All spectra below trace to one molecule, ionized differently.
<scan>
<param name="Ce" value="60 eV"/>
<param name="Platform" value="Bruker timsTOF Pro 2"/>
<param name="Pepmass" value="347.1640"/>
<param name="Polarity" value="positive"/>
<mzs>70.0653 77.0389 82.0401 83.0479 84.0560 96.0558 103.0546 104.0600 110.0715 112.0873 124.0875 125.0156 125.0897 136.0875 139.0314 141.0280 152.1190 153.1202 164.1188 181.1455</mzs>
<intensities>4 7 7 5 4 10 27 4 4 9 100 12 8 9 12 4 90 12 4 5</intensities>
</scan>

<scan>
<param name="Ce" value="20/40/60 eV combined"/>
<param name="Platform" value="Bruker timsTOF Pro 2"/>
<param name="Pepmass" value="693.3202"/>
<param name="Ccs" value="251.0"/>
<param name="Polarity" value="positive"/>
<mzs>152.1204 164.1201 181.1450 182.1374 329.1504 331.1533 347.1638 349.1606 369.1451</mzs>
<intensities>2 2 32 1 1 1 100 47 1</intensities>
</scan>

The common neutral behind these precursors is 346.1567 from 347.1640 as [M+H]+, 346.1565 from 693.3202 as [2M+H]+.
Question: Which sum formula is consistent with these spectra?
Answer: C18H23ClN4O
Question: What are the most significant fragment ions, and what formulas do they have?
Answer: from the [M+H]+ precursor, 152.1190 C8H14N3+, 139.0314 C8H8Cl+, 125.0156 C7H6Cl+, 124.0875 C6H10N3+, 103.0546 C8H7+
Question: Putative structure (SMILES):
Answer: CCn1cnnc1C1CCCN(C(=O)CCc2cccc(Cl)c2)C1
